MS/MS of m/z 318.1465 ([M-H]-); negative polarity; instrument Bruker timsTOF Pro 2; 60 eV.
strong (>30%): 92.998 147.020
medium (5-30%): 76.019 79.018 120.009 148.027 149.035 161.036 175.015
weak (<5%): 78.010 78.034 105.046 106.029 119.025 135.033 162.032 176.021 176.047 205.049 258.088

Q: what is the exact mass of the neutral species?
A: 319.1532
Q: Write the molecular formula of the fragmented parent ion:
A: C16H20N3O4-
Q: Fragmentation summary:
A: 175.015 C8H3N2O3-; 161.036 C8H5N2O2-; 149.035 C7H5N2O2-; 147.020 C7H3N2O2-; 79.018 C5H3O-
Q: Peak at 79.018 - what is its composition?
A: C5H3O-
Q: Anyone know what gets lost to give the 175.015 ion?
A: C8H17NO
Q: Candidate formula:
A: C16H21N3O4
Q: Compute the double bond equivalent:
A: 8
Q: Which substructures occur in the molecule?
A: amide, alcohol, pyrrolidine, furan, pyrimidine
Q: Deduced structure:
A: C(C)CC1(CO)CCN(C(=O)c2c(C)oc3nc[nH]c(=O)c23)C1
